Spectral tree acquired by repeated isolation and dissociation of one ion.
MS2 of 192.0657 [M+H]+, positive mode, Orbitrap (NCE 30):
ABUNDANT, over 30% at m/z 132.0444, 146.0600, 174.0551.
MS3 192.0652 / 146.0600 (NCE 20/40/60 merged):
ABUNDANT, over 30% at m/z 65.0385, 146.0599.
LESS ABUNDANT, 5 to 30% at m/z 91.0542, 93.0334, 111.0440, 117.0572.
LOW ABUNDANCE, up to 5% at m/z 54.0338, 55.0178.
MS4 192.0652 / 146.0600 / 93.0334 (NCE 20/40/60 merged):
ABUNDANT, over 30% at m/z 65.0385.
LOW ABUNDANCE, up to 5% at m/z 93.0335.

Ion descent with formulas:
C10H10NO3+, minus CH2O2 gives C9H8NO+, minus C3H3N gives C6H5O+
{"formula": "C10H9NO3", "smiles": "O=C(O)CCc1nc2ccccc2o1"}
